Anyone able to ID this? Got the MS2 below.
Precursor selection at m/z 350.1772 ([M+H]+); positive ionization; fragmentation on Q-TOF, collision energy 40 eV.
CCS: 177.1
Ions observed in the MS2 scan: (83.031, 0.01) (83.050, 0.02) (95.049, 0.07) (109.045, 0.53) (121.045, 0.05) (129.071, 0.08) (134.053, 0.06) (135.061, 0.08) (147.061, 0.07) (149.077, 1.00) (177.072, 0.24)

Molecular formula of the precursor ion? C19H25FNO4+
Annotate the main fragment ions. 177.072 C11H10FO+; 149.077 C10H10F+; 147.061 C10H8F+; 135.061 C9H8F+; 134.053 C9H7F+; 121.045 C8H6F+; 109.045 C7H6F+; 95.049 C6H7O+
Neutral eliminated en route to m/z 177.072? C8H15NO3
Anyone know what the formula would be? C19H24FNO4
Predicted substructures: carboxylic acid; amide; benzene ring; aryl fluoride
Compound: 3-({1-[(2-fluorophenyl)methyl]cyclopropyl}formamido)-2-(oxan-4-yl)propanoic acid
Predicted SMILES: O=C(O)C(CNC(=O)C1(Cc2ccccc2F)CC1)C1CCOCC1
